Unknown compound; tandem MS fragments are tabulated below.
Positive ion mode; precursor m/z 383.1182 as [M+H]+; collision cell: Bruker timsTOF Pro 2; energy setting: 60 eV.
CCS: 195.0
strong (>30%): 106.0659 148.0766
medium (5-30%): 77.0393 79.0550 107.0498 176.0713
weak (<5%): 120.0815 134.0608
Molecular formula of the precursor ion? C19H19N4O3S+. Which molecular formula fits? C19H18N4O3S. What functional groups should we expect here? amide; methoxy; benzene ring. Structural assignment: COc1ccc(-c2nsc(NC(=O)c3cc(NC(C)=O)ccc3C)n2)cc1.
